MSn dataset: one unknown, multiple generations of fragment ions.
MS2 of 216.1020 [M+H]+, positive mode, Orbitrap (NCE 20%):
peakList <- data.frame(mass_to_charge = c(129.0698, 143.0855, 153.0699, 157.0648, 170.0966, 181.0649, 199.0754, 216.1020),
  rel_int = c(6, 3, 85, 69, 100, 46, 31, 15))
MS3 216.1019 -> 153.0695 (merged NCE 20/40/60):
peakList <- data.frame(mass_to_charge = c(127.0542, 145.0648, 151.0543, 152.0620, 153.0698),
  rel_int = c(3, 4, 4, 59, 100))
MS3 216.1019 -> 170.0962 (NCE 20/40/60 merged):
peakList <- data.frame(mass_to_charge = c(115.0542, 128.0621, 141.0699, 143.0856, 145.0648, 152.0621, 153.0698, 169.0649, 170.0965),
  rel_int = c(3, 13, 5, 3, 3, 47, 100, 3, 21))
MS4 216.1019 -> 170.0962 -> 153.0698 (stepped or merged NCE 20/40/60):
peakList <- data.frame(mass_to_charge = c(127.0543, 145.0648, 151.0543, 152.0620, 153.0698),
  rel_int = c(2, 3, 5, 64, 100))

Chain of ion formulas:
C13H14NO2+ -(CH5NO2)-> C12H9+
C13H14NO2+ -(CH2O2)-> C12H12N+ -(H3N)-> C12H9+
Chemical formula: C13H13NO2
Structure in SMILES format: C(N)(Cc1cccc2ccccc12)C(=O)O
